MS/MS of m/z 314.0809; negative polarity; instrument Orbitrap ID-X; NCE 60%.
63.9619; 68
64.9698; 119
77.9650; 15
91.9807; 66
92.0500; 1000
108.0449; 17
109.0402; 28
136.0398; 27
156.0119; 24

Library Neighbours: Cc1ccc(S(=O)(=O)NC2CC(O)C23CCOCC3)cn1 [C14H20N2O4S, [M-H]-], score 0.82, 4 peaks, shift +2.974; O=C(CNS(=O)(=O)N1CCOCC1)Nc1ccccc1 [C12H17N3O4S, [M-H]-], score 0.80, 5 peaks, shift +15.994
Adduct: [M-H]-
Neutral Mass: 315.0889
Formula: C12H17N3O5S
Precursor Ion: C12H16N3O5S-
Groups: carboxylic acid; sulfonamide; pyridine; morpholine
Smiles: O=C(O)c1cccc(CCNS(=O)(=O)N2CCOCC2)n1
